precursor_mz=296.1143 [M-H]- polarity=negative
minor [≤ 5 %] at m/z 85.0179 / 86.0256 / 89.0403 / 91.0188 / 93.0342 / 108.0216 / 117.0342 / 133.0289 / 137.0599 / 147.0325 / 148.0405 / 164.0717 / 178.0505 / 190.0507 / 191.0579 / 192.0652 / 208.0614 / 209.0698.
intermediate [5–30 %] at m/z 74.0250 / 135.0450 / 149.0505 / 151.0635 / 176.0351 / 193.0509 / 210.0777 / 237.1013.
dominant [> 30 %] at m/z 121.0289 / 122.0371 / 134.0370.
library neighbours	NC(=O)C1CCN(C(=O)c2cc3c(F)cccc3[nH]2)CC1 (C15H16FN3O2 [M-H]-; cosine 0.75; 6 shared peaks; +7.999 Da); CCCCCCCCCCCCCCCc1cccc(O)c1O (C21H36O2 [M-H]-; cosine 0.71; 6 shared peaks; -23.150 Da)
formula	C14H19NO6
precursor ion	C14H18NO6-
fragments	134.0370 C8H6O2-, 122.0371 C7H6O2-, 121.0289 C7H5O2-
rdbe	6
smiles	CCOCC(=O)NC(Cc1ccc(O)c(OC)c1)C(=O)O
instrument	Bruker timsTOF Pro 2
collision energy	40 eV
ccs	165.3
